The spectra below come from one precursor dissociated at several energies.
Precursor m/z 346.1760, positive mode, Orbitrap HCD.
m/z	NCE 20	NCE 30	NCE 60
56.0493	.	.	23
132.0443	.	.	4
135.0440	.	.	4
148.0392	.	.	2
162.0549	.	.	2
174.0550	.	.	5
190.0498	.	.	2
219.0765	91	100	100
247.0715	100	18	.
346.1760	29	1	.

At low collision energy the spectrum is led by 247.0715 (C12H11N2O4+); at high energy, 219.0765 (C11H11N2O3+) takes over.
1. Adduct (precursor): [M+H]+
2. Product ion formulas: 247.0715 C12H11N2O4+, 219.0765 C11H11N2O3+, 56.0493 C3H6N+
3. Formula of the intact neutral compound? C18H23N3O4
4. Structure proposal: CC1CCN(C(=O)CN2CCN(c3ccc4c(c3)OCO4)C2=O)CC1
